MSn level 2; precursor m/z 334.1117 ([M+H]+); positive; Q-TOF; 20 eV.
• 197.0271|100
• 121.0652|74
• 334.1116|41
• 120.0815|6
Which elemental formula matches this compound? C17H19NO4S. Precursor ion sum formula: C17H20NO4S+. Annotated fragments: 197.0271 C9H9O3S+, 121.0652 C8H9O+, 120.0815 C8H10N+. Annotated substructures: amide, sulfone, benzene ring, furan. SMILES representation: Cc1ccc(S(C)(=O)=O)cc1C(=O)N1CCCc2occc2C1.
